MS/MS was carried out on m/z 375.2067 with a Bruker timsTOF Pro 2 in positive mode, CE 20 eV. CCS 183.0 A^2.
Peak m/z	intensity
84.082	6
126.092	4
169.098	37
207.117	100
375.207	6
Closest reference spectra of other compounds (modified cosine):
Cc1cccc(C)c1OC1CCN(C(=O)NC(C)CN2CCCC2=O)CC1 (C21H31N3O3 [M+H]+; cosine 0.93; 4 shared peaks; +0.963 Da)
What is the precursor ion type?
[M+H]+
Which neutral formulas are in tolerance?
C16H30N4O4S (+1.7 ppm), C11H25F3N8O3 (-2.0 ppm), C12H32ClN6O3P (+8.6 ppm), C19H24F2N6 (-9.7 ppm); 60 CHNOPSFCl formulas within 10 ppm
Suggest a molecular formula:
C16H30N4O4S
Exercise: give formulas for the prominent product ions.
169.098 C8H13N2O2+; 126.092 C7H12NO+; 84.082 C5H10N+
Unsaturation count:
4
Structure, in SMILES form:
CCN(C1CCN(C(=O)NC(C)CN2CCCC2=O)CC1)S(C)(=O)=O
